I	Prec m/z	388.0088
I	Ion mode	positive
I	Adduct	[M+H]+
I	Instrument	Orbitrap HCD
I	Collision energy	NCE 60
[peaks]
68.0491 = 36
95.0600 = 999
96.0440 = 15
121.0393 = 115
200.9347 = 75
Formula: C17H11BrFN3O2
Class: Organic oxygen compounds > Organooxygen compounds > Carbonyl compounds
Smiles: O=C(Nc1cccnc1)c1cc(C(=O)c2c(F)cccc2Br)c[nH]1
Name: ERK5-IN-2
